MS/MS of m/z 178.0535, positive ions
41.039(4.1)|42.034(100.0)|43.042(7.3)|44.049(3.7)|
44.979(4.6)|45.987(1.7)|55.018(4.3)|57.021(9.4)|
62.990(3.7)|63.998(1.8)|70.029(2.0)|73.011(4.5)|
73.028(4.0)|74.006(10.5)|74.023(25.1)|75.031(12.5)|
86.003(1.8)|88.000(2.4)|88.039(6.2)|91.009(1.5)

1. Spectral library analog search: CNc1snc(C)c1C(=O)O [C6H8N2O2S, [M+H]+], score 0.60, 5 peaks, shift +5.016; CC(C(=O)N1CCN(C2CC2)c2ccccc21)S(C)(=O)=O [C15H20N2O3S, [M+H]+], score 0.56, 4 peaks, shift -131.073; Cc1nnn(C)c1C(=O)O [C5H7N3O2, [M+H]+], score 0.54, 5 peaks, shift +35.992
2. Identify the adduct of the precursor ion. [M+H]+
3. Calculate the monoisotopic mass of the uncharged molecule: 177.0460
4. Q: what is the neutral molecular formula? C6H11NO3S
5. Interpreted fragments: 88.039 C3H6NO2+, 75.031 C2H5NO2+, 74.023 C2H4NO2+, 74.006 C2H4NS+, 57.021 C2H3NO+, 44.979 CHS+, 43.042 C2H5N+, 42.034 C2H4N+
6. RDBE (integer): 2
7. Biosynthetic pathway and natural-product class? Amino acids and Peptides > Small peptides
8. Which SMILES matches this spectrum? C=CC[S+]([O-])CC(N)C(=O)O
9. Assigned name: Alliin
10. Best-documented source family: Amaryllidaceae
11. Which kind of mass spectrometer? Orbitrap ID-X
12. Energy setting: NCE 60%
